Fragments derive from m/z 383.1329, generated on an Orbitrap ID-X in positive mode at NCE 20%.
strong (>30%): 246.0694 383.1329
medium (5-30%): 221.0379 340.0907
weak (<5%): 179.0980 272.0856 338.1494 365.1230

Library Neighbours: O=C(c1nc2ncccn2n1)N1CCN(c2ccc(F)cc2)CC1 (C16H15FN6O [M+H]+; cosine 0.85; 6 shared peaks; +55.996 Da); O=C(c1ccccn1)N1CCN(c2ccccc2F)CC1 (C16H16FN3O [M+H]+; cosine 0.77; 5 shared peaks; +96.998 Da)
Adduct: [M+H]+
Neutral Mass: 382.1264
Formula: C20H19FN4OS
Fragments: 340.0907 C18H15FN3OS+, 246.0694 C12H12N3OS+
Smiles: O=C(c1csc(Nc2ccccc2)n1)N1CCN(c2ccccc2F)CC1
